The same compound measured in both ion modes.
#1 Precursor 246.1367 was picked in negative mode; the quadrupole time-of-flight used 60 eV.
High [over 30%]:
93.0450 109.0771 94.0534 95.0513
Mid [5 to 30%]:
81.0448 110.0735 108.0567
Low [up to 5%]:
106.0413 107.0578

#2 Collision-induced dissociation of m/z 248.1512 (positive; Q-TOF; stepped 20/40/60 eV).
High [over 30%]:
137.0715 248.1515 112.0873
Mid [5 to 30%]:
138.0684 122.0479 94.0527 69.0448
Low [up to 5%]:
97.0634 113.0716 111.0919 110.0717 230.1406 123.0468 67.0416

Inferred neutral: 247.1440 from 246.1367 as [M-H]-, 247.1439 from 248.1512 as [M+H]+
formula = C12H17N5O
fragments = from the [M-H]- precursor, 110.0735 C5H8N3-; 109.0771 C6H9N2-; 94.0534 C5H6N2-; 93.0450 C5H5N2-; 81.0448 C4H5N2-
smiles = n1[nH]c(C(C)C)cc1C(=O)Nc1cc(C)nn1C
